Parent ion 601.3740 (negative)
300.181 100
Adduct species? [2M-H]-. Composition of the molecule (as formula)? C16H23N5O. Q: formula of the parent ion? C32H45N10O2-. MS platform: Bruker timsTOF Pro 2. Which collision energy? 40 eV. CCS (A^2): 255.2.
